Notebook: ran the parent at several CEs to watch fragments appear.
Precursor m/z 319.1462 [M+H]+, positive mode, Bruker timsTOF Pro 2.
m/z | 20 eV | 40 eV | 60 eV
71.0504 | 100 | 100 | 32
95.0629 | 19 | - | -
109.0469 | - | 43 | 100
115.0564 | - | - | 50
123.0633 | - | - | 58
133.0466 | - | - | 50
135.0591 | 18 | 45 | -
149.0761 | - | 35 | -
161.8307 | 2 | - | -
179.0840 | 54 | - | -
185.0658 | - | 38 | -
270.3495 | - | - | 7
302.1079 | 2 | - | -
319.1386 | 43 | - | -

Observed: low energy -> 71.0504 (C4H7O+) base peak; high energy -> 109.0469 (C7H6F+) base peak.
fragments	149.0761 C10H10F+; 135.0591 C9H8F+; 133.0466 C9H6F+; 123.0633 C8H8F+; 109.0469 C7H6F+; 71.0504 C4H7O+
formula	C17H19FN2O3
smiles	Fc1ccc(C2(c3nc(C4CCCO4)no3)CCOCC2)cc1
name	5-[4-(4-fluorophenyl)oxan-4-yl]-3-(oxolan-2-yl)-1,2,4-oxadiazole
